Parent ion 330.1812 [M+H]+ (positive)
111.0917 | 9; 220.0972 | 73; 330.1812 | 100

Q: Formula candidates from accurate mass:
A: C18H23N3O3 (-0.1 ppm), C10H25ClFN7O2 (-0.9 ppm), C12H24N7O2P (+3.1 ppm); 17 CHNOPSFCl formulas within 5 ppm
Q: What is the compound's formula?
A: C18H23N3O3
Q: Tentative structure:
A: CCn1cc(C2C(C(=O)OC)=C(C)NC3=C2C(=O)CCC3)c(C)n1
Q: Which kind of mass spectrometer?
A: Orbitrap ID-X
Q: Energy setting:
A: 20% (normalized)
